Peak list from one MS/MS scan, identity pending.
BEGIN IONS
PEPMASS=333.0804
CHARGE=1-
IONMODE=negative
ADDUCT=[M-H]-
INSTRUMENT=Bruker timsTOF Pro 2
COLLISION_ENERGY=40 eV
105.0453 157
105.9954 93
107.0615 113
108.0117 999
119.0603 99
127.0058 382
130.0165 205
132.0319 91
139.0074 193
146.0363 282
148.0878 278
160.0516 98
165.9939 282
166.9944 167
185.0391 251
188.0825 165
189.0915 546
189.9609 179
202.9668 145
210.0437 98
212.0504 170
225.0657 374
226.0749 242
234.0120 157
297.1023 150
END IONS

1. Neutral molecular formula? C12H19ClN4O3S
2. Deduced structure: CCCNC(=O)CNS(=O)(=O)c1cnc(NCC)c(Cl)c1
